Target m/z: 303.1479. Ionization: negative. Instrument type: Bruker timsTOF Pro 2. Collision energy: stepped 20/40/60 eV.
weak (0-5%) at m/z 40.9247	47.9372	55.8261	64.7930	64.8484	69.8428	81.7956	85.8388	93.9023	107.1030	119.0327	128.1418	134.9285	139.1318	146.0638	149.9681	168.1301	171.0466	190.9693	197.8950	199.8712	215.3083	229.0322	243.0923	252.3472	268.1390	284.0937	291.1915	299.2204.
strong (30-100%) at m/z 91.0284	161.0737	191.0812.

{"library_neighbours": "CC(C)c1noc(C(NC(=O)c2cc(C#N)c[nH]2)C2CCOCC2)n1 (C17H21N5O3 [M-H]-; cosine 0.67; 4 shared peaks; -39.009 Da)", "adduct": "[M-H]-", "candidate_formulas": "C10H23F3N4OS (+2.3 ppm), C13H17FN8 (-2.8 ppm), C15H20N4O3 (+5.4 ppm), C20H20N2O (-7.8 ppm); 23 CHNOPSFCl formulas within 10 ppm", "formula": "C15H20N4O3", "smiles": "CCn1cc(OC2COCC2NC(=O)c2[nH]ccc2C)cn1", "name": "N-[(3S,4S)-4-[(1-ethyl-1H-pyrazol-4-yl)oxy]oxolan-3-yl]-3-methyl-1H-pyrrole-2-carboxamide"}
